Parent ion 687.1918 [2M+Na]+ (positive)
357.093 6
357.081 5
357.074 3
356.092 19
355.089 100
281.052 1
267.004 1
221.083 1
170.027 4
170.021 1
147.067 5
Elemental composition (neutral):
C14H18F2N2O3S
Give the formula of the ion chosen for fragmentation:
C28H36F4N4NaO6S2+
Assign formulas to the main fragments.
170.027 C7H8NO2S+
Which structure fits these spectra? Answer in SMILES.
CN1CCS(=O)(=O)CC1CC(=O)NCc1cc(F)ccc1F
Compound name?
N-[(2,5-difluorophenyl)methyl]-2-(4-methyl-1,1-dioxo-1lambda6-thiomorpholin-3-yl)acetamide
Instrument:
Bruker timsTOF Pro 2
Collision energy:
60 eV
Collision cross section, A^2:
243.3
